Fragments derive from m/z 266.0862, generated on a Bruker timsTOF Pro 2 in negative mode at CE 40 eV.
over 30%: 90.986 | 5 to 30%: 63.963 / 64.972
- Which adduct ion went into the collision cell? [M-H]-
- Molecular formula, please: C13H17NO3S
- Peak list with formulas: 90.986 C2H3O2S-, 64.972 HO2S-, 63.963 O2S-
- Give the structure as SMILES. O=C(NCCc1ccccc1)C1CCS(=O)(=O)C1
